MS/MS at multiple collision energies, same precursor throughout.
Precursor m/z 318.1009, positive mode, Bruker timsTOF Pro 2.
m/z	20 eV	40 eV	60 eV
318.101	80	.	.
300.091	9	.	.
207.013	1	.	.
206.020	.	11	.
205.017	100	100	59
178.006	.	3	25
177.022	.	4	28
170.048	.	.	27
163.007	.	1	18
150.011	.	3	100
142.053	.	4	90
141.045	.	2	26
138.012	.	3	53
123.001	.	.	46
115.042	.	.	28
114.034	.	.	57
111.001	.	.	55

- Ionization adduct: [M+H]+
- Interpreted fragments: 205.017 C10H6ClN2O+, 177.022 C9H6ClN2+, 142.053 C9H6N2+, 141.045 C9H5N2+, 111.001 C6H4Cl+
- Identify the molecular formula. C16H16ClN3O2
- Output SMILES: c1cccc(Cl)c1-n1cc(C(=O)N2CC3CC3(CO)C2)cn1
